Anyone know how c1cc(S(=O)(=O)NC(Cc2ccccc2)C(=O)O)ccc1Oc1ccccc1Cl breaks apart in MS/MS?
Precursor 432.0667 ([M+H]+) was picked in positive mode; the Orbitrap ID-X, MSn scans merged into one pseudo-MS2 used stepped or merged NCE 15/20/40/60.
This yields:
44.979|5,
51.023|14,
53.039|10,
77.038|31 (C6H5+),
91.054|17 (C7H7+),
93.070|5 (C7H9+),
95.049|20 (C6H7O+),
97.010|26 (C5H5S+),
103.054|58 (C8H7+),
120.080|100 (C8H10N+),
139.054|8 (C11H7+),
140.062|5 (C11H8+),
168.057|24,
175.031|14 (C11H8Cl+),
219.021|7,
221.036|4,
231.032|11,
266.988|32 (C12H8ClO3S+),
386.061|23 (C20H17ClNO3S+)
